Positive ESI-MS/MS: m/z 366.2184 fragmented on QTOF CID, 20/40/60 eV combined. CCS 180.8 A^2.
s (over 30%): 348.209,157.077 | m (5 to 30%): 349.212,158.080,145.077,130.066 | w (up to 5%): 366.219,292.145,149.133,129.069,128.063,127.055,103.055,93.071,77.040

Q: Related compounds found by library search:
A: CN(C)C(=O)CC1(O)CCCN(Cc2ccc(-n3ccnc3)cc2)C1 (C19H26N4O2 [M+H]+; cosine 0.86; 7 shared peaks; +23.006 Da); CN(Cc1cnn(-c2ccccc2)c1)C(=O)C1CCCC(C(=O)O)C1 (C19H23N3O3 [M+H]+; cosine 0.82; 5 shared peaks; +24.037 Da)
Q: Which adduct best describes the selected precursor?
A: [M+H]+
Q: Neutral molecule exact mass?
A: 365.2103
Q: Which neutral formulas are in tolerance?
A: C14H29ClFN7O (+1.4 ppm), C22H27N3O2 (+2.2 ppm), C14H28F5N3O2 (+2.6 ppm), C18H33ClFNO3 (-6.0 ppm); 34 CHNOPSFCl formulas within 10 ppm
Q: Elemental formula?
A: C22H27N3O2
Q: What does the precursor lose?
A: H2O (water) to 348.209
Q: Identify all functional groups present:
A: amide; alcohol; benzene ring; pyrazole
Q: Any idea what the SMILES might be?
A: O=C(CC12CC3CC(CC(O)(C3)C1)C2)NCc1ccc(-n2cccn2)cc1
